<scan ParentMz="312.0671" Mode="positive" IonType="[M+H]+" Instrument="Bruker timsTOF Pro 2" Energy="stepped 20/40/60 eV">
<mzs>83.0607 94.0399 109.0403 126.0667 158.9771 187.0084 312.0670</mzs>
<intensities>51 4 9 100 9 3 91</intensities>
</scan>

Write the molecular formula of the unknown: C14H15Cl2N3O
Which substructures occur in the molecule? amide; benzene ring; pyrazole; aryl chloride
Molecular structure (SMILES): Cn1nccc1C(=O)NC(C)(C)c1ccc(Cl)c(Cl)c1
